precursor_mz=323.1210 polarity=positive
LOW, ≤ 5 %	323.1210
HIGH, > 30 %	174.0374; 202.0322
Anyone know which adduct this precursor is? [M+H]+. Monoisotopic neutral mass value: 322.1140. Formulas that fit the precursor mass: C19H18N2OS (-0.8 ppm), C11H20ClFN6S (-1.7 ppm), C7H18F3N6O3P (+2.2 ppm), C14H21F2O4P (-2.6 ppm), C13H21Cl2FN4 (+3.1 ppm); 28 CHNOPSFCl formulas within 5 ppm. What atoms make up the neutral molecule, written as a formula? C19H18N2OS. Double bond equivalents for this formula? 12. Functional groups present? amide; thioether; benzene ring; pyridine. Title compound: N-(2,6-dimethylphenyl)-2-(8-quinolinylsulfanyl)acetamide. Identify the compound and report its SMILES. Cc1cccc(C)c1NC(=O)CSc1cccc2cccnc12. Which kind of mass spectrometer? Orbitrap ID-X. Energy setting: 30% (normalized).
